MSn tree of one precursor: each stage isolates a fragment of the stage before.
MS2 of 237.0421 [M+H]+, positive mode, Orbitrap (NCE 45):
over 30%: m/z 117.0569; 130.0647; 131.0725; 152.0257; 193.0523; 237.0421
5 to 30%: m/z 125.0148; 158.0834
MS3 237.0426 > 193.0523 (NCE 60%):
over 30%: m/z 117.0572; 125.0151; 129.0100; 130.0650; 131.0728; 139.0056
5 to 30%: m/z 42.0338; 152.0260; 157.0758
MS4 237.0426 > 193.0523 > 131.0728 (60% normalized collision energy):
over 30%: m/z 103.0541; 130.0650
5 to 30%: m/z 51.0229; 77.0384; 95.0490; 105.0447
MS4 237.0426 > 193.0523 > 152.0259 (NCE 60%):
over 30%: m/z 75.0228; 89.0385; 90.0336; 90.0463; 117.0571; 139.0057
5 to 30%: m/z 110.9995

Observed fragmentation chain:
C11H10ClN2O2+ -(CO2)-> C10H10ClN2+ -(C2H3N)-> C8H7ClN+
Suggest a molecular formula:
C11H9ClN2O2
Which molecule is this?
1-(3-chlorophenyl)-5-methyl-1H-pyrazole-4-carboxylic acid
Give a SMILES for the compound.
Cc1c(C(=O)O)cnn1-c1cccc(Cl)c1
